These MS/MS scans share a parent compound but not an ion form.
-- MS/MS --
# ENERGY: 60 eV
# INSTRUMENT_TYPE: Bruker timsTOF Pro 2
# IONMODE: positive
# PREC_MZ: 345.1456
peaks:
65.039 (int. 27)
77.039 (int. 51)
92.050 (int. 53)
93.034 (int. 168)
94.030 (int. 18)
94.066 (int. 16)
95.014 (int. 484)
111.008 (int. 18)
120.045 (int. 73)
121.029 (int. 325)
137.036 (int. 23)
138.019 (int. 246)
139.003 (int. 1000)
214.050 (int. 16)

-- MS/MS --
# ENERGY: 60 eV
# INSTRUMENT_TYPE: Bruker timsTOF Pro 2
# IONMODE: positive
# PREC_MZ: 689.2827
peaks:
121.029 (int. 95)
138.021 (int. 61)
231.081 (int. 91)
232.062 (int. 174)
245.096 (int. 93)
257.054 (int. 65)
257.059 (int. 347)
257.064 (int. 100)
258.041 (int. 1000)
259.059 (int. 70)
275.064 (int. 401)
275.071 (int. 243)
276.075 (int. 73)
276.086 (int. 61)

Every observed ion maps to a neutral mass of 344.1383 from 345.1456 as [M+H]+, 344.1377 from 689.2827 as [2M+H]+.
formula	C18H20N2O5
fragments	from the [M+H]+ precursor, 139.003 C6H3O4+; 138.019 C6H4NO3+; 120.045 C7H6NO+; 95.014 C5H3O2+; 92.050 C6H6N+
smiles	CCC(C)(C)NC(=O)c1ccc(NC(=O)c2ccc(C(=O)O)o2)cc1
